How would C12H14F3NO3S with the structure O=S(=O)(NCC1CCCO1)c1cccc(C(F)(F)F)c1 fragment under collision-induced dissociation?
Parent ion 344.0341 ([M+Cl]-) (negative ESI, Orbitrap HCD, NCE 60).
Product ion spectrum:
[64.9697]=219 HO2S-, [160.0372]=999, [308.0562]=176 C12H13F3NO3S-
